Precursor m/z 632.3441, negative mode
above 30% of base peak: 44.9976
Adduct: [M+HCOO]-
Formula: C33H49NO8
Fragments: 44.9976 CHO2-
Class: Lipids and lipid-like molecules / Steroids and steroid derivatives
Name: Pseudojervine
Smiles: CC1=C2C(=O)C3C(CC=C4CC(OC5OC(CO)C(O)C(O)C5O)CCC43C)C2CCC12OC1CC(C)CNC1C2C
Main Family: Melanthiaceae
Instrument: Orbitrap ID-X
Collision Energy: NCE 60
